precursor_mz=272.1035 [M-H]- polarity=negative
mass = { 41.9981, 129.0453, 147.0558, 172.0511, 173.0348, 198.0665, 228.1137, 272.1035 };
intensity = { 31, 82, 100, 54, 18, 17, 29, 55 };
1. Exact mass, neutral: 273.1113
2. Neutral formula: C14H15N3O3
3. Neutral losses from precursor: CO2 (carbon dioxide) to 228.1137
4. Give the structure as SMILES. O=C(O)CCCCNC(=O)c1ccc2nccnc2c1
5. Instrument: Orbitrap ID-X
6. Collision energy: NCE 30%
